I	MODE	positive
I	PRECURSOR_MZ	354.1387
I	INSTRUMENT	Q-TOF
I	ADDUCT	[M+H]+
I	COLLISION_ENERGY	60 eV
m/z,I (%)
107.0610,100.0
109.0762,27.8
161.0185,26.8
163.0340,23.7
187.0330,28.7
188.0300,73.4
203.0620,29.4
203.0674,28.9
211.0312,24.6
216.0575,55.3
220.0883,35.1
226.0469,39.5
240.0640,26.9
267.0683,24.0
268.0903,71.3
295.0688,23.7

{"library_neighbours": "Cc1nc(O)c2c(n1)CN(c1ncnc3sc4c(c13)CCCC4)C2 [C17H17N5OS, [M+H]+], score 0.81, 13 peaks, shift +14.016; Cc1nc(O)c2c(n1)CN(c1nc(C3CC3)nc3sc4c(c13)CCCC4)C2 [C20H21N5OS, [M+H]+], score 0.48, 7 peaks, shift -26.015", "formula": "C18H19N5OS", "rdbe": "12", "smiles": "Cc1nc(O)c2c(n1)CN(c1ncnc3sc4c(c13)CCC(C)C4)C2"}
